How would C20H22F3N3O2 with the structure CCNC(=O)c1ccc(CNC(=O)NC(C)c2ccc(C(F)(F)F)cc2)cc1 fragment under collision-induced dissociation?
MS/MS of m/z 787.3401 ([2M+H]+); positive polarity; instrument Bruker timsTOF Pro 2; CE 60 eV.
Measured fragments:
MEDIUM: 94.0663 / 227.0819
LARGE: 106.0653 [C7H8N+] / 150.0923 / 162.0921
Ion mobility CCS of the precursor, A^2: 267.5
